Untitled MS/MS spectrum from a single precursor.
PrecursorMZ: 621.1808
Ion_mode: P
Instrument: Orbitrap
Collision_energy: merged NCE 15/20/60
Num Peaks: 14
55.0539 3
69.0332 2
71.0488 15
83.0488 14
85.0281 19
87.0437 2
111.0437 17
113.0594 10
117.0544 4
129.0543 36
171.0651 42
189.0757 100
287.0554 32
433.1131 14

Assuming [M+H]+, what neutral mass results? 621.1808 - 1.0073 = 620.1735 Da.
Searched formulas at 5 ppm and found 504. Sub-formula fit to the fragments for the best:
C29H31F2N2O9P 0.0 ppm, 100%
C25H27F6N6O4P -0.1 ppm, 100%
C27H28N10O4S2 -0.2 ppm, 100%
C15H26F6N10O10 -0.4 ppm, 100%
C29H32O15 -1.0 ppm, 100%
Tied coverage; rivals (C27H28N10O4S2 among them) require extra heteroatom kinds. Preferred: C29H32O15, -1.0 ppm, RDBE 14.
Working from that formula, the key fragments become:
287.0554 C15H11O6+, loss of C14H22O9
189.0757 C8H13O5+, loss of C21H20O10
171.0651 C8H11O4+, loss of C21H22O11
129.0543 C6H9O3+, loss of C23H24O12
85.0281 C4H5O2+, loss of C25H28O13
Which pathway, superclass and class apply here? Shikimates and Phenylpropanoids / Flavonoids / Flavonols
Where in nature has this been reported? Psacalium megaphyllum
This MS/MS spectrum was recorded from CC(=O)OC1C(O)C(C)OC(Oc2c(-c3ccc(O)cc3)oc3cc(OC4OC(C)C(O)C(O)C4O)cc(O)c3c2=O)C1O, which has the formula C29H32O15.
